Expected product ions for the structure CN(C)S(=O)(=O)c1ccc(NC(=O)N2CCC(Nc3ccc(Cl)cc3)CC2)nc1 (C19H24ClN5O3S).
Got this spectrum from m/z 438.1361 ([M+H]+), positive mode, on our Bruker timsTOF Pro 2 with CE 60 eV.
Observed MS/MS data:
(84.081 0.36),
(120.033 1.00),
(121.040 0.98),
(137.036 0.80),
(138.012 0.44),
(185.003 0.76),
(209.049 0.40),
(228.045 0.77)
Collision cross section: 217.6
